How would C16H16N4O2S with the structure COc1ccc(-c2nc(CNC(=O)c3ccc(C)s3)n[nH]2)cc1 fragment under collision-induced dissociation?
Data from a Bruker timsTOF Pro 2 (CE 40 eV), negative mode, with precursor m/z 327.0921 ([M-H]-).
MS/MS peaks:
Big peaks (above 30% of base peak): 118.030,159.044,186.054,187.063 [C9H7N4O-],189.055,312.070 [C15H12N4O2S-]
Mid-size peaks (5-30%): 97.011 [C5H5S-],131.037,140.018 [C6H6NOS-],174.069,201.079 [C10H9N4O-],214.048,214.053
Small peaks (below 5%): 131.042,145.053,204.077
